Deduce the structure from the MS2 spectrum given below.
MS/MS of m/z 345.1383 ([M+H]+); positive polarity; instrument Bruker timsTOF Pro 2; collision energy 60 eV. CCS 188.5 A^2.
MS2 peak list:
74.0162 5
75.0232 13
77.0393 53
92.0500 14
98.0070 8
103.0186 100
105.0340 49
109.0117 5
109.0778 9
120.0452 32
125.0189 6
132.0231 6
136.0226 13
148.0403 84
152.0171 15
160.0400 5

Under [M+H]+, neutral M equals 345.1383 - 1.0073 = 344.1310 Da.
Mass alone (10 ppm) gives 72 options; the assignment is C17H20N4O2S, error +0.9 ppm, RDBE 10.
The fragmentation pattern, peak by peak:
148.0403 C8H6NO2+, loss of C9H15N3S
136.0226 C7H6NS+, loss of C10H15N3O2
120.0452 C7H6NO+, loss of C10H15N3OS
105.0340 C7H5O+, loss of C10H16N4OS; benzoyl
103.0186 C7H3O+, loss of C10H18N4OS
98.0070 C4H4NS+, loss of C13H17N3O2
92.0500 C6H6N+, loss of C11H15N3O2S
77.0393 C6H5+, loss of C11H16N4O2S; phenyl
75.0232 C6H3+, loss of C11H18N4O2S
Fragment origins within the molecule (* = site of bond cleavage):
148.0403 *C(=O)c1ccc(C(N)=O)cc1
120.0452 *c1ccc(C(N)=O)cc1
98.0070 *C1CSCCN1*
77.0393 *c1ccc(*)cc1
The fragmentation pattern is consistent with CCn1cc(C2CSCCN2C(=O)c2ccc(C(N)=O)cc2)cn1, formula C17H20N4O2S.
